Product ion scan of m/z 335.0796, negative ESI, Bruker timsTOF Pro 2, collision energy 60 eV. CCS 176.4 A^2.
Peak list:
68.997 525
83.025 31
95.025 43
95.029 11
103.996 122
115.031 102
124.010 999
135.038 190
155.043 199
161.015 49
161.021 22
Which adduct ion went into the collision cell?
[M-H]-
Monoisotopic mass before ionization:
336.0868
Formula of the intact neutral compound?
C12H15F3N4O2S
Q: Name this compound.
2-({[6-(ethylsulfanyl)pyridin-3-yl]carbamoyl}amino)-N-(2,2,2-trifluoroethyl)acetamide
Proposed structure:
CCSc1ccc(NC(=O)NCC(=O)NCC(F)(F)F)cn1
